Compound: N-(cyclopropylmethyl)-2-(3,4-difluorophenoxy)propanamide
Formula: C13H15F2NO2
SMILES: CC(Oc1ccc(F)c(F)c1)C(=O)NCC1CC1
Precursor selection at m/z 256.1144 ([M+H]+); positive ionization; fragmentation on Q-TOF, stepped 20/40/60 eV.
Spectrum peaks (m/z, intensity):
high: m/z 127.1002 [C7H13NO+]	157.0470 [C8H7F2O+]
mid: m/z 72.0811 [C4H10N+]	98.0610 [C5H8NO+]	109.0456	112.0764 [C6H10NO+]	113.0211 [C6H3F2+]	126.0926 [C7H12NO+]	127.0360 [C7H5F2+]	129.0521 [C7H7F2+]	256.1144 [C13H16F2NO2+]
low: m/z 83.0297 [C5H4F+]	84.0451 [C4H6NO+]	86.0601 [C4H8NO+]	98.0970 [C6H12N+]	114.0286 [C6H4F2+]	137.0407	202.0680 [C9H10F2NO2+]
